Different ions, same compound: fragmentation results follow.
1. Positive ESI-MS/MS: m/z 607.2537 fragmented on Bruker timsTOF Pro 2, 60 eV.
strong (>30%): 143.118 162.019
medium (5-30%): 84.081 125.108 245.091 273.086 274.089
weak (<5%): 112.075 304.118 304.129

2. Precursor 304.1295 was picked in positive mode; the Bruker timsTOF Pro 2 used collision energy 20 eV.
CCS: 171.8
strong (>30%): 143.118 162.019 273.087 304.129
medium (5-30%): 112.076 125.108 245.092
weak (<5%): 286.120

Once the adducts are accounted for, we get 303.1232 from 607.2537 as [2M+H]+; 303.1222 from 304.1295 as [M+H]+.
FORMULA: C15H17N3O4
FRAGMENTS: from the [2M+H]+ precursor, 273.086 C14H13N2O4+, 162.019 C8H4NO3+, 143.118 C7H15N2O+, 125.108 C7H13N2+, 84.081 C5H10N+
SMILES: CNC(=O)C1CCCN(C(=O)c2ccc3oc(=O)[nH]c3c2)C1
